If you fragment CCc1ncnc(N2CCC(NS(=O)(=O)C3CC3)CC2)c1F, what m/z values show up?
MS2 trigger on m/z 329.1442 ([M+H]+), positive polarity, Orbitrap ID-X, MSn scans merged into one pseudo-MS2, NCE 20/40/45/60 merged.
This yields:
51.023 18 | 71.029 28 | 91.054 25 | 125.051 13 | 154.077 100 | 180.093 24 |
208.124 56 | 329.144 99
